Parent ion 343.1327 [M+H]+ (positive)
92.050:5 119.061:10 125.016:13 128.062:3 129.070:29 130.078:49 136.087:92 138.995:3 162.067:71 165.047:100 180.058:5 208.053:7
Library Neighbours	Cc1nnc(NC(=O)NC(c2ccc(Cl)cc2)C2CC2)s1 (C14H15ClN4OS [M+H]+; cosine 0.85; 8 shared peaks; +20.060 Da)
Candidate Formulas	C11H18F4N6S (+1.3 ppm), C18H19ClN4O (+2.0 ppm), C16H24ClN2O2P (-2.8 ppm), C12H18N6O6 (-9.8 ppm); 75 CHNOPSFCl formulas within 10 ppm
Formula	C18H19ClN4O
Precursor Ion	C18H20ClN4O+
Fragments	208.053 C11H11ClNO+, 165.047 C10H10Cl+, 162.067 C8H8N3O+, 136.087 C7H10N3+, 130.078 C10H10+, 129.070 C10H9+, 125.016 C7H6Cl+, 119.061 C7H7N2+
Rdbe	11
Smiles	O=C(Nc1ccc(C2CC2)nn1)N1CCCC1c1ccc(Cl)cc1
Instrument	Bruker timsTOF Pro 2
Collision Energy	40 eV
Ccs	183.3
